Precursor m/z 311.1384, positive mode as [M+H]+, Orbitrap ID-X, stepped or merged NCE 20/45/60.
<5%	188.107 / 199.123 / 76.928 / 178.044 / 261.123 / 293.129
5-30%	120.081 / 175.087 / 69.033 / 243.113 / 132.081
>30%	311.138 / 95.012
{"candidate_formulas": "C18H18N2O3 (-2.0 ppm), C13H18F4N2O2 (+2.2 ppm), C18H21ClF2 (+3.7 ppm), C11H18N8OS (-4.2 ppm), C8H19ClF4N6 (+5.0 ppm); 21 CHNOPSFCl formulas within 5 ppm", "formula": "C18H18N2O3", "precursor_ion": "C18H19N2O3+", "groups": "amide; benzene ring; furan", "smiles": "O=C(Nc1ccc2c(c1)CN(C(=O)c1ccco1)CC2)C1CC1"}
